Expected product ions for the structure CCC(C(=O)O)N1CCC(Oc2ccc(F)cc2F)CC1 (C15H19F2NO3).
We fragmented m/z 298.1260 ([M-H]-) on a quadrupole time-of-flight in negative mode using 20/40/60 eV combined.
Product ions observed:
strong (>30%): 129.0160 [C6H3F2O-]
medium (5-30%): 89.0040 109.0099 [C6H2FO-] 168.1031 [C9H14NO2-]
CCS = 174.2
